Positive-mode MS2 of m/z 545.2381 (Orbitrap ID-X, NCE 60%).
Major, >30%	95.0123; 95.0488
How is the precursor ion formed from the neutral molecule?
[M+H]+
What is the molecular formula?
C29H36O10
Write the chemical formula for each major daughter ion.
95.0488 C6H7O+; 95.0123 C5H3O2+
What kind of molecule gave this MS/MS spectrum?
Steroid lactones
Elucidated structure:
COC(=O)C=CC12COC(C)(C)C1C(O)C(OC(C)=O)C1(C)C2CCC2(C)C(c3ccoc3)OC(=O)C3OC321
